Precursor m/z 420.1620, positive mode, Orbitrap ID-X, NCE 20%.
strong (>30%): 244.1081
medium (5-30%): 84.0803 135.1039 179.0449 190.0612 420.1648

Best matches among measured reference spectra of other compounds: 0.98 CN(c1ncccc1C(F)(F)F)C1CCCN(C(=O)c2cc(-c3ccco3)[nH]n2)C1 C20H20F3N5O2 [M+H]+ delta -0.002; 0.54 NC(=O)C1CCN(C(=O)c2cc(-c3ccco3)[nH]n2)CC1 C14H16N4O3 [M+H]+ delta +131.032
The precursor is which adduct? [M]+
Formula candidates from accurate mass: C18H27F2N2O5P (0.0 ppm), C23H24N4O2S (+1.3 ppm), C20H25FN4O3S (-1.4 ppm), C14H24F4N4O6 (-1.5 ppm); 88 CHNOPSFCl formulas within 5 ppm
Best-fit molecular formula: C23H24N4O2S
Going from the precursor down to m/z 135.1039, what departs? C14H11N3O2S
Please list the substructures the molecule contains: amide; methoxy; aniline nitrogen; thioether; benzene ring; piperazine
Proposed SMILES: COc1ccccc1-c1ccc(SCC(=O)N2CCN(c3ccccc3)CC2)nn1
